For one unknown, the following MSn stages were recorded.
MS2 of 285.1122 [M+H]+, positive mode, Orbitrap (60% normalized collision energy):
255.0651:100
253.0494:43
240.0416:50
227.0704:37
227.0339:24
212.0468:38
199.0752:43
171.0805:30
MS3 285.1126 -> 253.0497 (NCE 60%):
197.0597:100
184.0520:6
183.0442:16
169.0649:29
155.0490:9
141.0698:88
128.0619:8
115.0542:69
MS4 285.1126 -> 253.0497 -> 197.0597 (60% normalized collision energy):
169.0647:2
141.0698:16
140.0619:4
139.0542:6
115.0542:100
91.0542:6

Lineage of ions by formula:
C17H17O4+ -(C2H8)-> C15H9O4+ -(C2O2)-> C13H9O2+
{"formula": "C17H16O4", "class": "Coumarins and derivatives / Furanocoumarins", "smiles": "C=CC(C)(C)c1c2occc2c(OC)c2ccc(=O)oc12", "name": "Furopinnarin"}
